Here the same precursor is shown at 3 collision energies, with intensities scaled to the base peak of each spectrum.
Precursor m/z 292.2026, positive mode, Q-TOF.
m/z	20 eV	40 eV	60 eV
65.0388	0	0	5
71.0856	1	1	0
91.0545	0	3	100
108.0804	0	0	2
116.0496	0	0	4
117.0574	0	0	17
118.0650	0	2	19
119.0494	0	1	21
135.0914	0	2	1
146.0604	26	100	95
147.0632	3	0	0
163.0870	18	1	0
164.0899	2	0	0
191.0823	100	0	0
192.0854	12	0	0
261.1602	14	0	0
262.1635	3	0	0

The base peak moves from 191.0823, C10H11N2O2+, at the lowest energy to 91.0545, C7H7+, at the highest.
{"adduct": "[M+H]+", "fragments": "261.1602 C15H21N2O2+, 191.0823 C10H11N2O2+, 163.0870 C9H11N2O+, 146.0604 C9H8NO+, 119.0494 C8H7O+, 118.0650 C8H8N+, 117.0574 C8H7N+, 91.0545 C7H7+", "formula": "C16H25N3O2", "smiles": "Cc1cccc(NCC(=O)NC(C)(C)CC)c1C(=O)NC", "name": "N,2-dimethyl-6-({[(2-methylbutan-2-yl)carbamoyl]methyl}amino)benzamide"}
